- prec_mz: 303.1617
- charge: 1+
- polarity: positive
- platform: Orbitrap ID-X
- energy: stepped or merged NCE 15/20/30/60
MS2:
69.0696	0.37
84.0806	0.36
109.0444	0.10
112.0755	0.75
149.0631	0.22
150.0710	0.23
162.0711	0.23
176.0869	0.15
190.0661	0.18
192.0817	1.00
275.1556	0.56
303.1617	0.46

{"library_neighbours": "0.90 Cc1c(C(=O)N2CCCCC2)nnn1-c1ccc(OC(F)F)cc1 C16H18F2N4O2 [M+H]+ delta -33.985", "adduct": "[M+H]+", "formula": "C16H19FN4O", "diagnostic_ions": "109.0444 = fluorobenzyl; 84.0806 = tetrahydropyridinium (piperidine type)", "smiles": "Cc1c(C(=O)N2CCCCC2)nnn1-c1cccc(F)c1C"}
